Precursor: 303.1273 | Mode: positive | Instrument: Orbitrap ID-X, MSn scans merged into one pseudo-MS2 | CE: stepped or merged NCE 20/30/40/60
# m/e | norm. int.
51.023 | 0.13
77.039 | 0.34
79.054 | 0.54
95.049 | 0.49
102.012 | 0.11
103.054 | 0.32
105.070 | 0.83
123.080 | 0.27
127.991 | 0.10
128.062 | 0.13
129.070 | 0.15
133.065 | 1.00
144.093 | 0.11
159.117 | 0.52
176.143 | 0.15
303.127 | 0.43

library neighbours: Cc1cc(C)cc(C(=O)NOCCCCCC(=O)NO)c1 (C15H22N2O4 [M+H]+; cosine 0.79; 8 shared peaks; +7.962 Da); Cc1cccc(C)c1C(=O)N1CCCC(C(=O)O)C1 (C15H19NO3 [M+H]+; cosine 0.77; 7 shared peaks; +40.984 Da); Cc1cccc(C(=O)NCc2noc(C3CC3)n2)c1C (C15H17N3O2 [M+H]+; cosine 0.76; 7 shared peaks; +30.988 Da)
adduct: [M+H]+
candidate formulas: C15H18N4OS (-0.4 ppm), C14H20ClFN2O2 (+1.0 ppm), C13H20FN2O3P (+1.5 ppm), C12H24F2O2S2 (+4.8 ppm); 21 CHNOPSFCl formulas within 5 ppm
formula: C15H18N4OS
fragments: 176.143 C12H18N+, 159.117 C12H15+, 105.070 C8H9+, 103.054 C8H7+, 77.039 C6H5+
diagnostic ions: 77.039 = phenyl
smiles: Cc1ccc(C)c(C2CCCN2C(=O)Nc2cnns2)c1
